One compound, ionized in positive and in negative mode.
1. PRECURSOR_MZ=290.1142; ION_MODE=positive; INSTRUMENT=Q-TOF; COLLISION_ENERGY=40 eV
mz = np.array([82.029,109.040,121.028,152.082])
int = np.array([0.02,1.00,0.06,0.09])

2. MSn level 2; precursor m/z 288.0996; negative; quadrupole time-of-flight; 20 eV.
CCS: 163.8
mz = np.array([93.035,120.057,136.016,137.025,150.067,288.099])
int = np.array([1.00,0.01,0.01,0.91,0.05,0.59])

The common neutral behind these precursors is 289.1069 from 290.1142 as [M+H]+, 289.1069 from 288.0996 as [M-H]-.
Q: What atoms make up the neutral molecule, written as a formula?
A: C14H15N3O4
Q: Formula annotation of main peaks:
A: from the [M+H]+ precursor, 152.082 C7H10N3O+; 121.028 C7H5O2+; 109.040 C5H5N2O+
Q: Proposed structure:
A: n1cc(C(=O)NCCOc2ccc(C(=O)O)cc2)cn1C
Q: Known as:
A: 4-{2-[(1-methyl-1H-pyrazol-4-yl)formamido]ethoxy}benzoic acid
